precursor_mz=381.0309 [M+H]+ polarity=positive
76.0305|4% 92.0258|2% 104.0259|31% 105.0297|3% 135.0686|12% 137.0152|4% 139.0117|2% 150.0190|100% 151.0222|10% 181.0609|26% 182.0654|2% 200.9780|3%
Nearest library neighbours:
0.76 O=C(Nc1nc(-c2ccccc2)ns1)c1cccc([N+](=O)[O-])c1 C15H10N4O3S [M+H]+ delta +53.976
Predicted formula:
C16H13ClN2O5S
Ion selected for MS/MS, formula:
C16H14ClN2O5S+
Interpreted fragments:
200.9780 C8H6ClO2S+, 181.0609 C8H9N2O3+, 150.0190 C7H4NO3+, 137.0152 C8H6Cl+, 76.0305 C6H4+
Which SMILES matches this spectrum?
CN(C(=O)c1cccc([N+](=O)[O-])c1)C1CS(=O)(=O)c2ccc(Cl)cc21
Chemical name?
N-(5-chloro-1,1-dioxo-2,3-dihydro-1lambda6-benzothiophen-3-yl)-N-methyl-3-nitrobenzamide
Instrument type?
Bruker timsTOF Pro 2
Which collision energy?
40 eV
Collision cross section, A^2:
182.5
